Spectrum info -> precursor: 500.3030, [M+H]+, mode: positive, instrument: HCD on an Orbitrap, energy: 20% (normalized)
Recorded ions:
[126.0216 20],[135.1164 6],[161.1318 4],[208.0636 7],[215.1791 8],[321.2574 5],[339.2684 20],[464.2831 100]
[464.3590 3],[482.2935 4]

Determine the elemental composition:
C26H45NO6S
Which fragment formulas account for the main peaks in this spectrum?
464.2831 C26H42NO4S+; 339.2684 C24H35O+; 215.1791 C16H23+; 208.0636 C7H14NO4S+; 126.0216 C2H8NO3S+
Neutral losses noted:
H4O2 (two waters) to 464.2831
What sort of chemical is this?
Bile acids, alcohols and derivatives
Natural-product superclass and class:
Terpenoids > Steroids
Contained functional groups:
amide; alcohol; sulfonic acid; steroid-type tetracycle
Common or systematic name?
Taurodeoxycholic acid
Annotation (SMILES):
CC(CCC(=O)NCCS(=O)(=O)O)C1CCC2C3CCC4CC(O)CCC4(C)C3CC(O)C12C
Genus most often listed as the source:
Homo
